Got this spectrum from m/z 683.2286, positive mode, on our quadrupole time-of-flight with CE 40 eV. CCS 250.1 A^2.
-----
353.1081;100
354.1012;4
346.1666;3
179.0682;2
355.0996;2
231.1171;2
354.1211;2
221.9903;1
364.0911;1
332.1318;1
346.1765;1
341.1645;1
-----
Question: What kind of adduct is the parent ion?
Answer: [2M+Na]+
Question: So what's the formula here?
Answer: C15H17F3N2O3
Question: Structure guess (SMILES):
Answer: CN1CCOC2CN(C(=O)c3ccccc3OC(F)(F)F)CC21
